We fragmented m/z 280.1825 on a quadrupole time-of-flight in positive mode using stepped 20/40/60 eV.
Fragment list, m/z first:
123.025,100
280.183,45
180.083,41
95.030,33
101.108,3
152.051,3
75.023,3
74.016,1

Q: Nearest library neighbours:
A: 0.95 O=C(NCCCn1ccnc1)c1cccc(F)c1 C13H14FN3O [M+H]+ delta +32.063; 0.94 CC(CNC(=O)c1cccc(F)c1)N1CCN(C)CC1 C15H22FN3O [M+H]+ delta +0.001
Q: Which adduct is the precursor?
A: [M+H]+
Q: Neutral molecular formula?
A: C15H22FN3O
Q: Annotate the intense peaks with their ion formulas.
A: 180.083 C10H11FNO+; 152.051 C8H7FNO+; 123.025 C7H4FO+; 101.108 C5H13N2+; 95.030 C6H4F+
Q: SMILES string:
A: CN1CCN(CCCNC(=O)c2cccc(F)c2)CC1
Q: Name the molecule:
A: 3-fluoro-N-[3-(4-methylpiperazin-1-yl)propyl]benzamide
